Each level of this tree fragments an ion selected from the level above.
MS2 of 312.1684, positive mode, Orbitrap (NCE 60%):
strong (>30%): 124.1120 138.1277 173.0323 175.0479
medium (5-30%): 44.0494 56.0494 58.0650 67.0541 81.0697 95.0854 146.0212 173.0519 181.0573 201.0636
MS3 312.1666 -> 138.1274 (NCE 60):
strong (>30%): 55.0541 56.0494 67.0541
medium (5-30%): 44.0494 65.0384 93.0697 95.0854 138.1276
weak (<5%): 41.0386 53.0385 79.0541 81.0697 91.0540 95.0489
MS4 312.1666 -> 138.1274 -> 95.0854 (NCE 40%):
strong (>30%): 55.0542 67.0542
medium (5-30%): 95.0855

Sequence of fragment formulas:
C16H21F3N3+ -(C7H5F3N2)-> C9H16N+ -(C2H5N)-> C7H11+
{"adduct": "[M+H]+", "formula": "C16H20F3N3", "smiles": "FC(F)(F)c1cc(N2CC(N3CC4CCCC4C3)C2)ccn1", "name": "4-(3-{octahydrocyclopenta[c]pyrrol-2-yl}azetidin-1-yl)-2-(trifluoromethyl)pyridine"}
